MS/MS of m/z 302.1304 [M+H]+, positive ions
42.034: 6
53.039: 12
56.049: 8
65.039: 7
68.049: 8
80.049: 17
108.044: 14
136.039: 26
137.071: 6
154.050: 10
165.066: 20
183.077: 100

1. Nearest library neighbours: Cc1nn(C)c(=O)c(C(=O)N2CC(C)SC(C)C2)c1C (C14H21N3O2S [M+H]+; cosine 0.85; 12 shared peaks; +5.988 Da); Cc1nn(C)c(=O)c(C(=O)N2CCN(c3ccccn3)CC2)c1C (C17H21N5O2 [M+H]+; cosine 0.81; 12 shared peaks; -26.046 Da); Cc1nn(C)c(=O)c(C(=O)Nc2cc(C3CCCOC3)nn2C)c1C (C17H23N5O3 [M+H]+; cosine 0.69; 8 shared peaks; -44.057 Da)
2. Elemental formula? C16H16FN3O2
3. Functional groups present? amide; benzene ring; aryl fluoride
4. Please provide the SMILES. Cc1nn(C)c(=O)c(C(=O)N2CCc3cccc(F)c32)c1C
5. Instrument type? Orbitrap ID-X, MSn scans merged into one pseudo-MS2
6. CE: stepped or merged NCE 20/30/40/60
